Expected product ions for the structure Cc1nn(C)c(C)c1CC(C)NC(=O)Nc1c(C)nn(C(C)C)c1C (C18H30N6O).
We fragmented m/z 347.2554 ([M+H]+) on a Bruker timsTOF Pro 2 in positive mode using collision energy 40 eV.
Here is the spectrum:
#MZ,Int.,ion
109.076,2,C6H9N2+
110.098,2,
123.092,12,C7H11N2+
138.067,14,C6H8N3O+
151.124,100,C9H15N2+
168.150,3,C9H18N3+
180.114,5,C9H14N3O+
194.130,2,C10H16N3O+
Collision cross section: 188.1
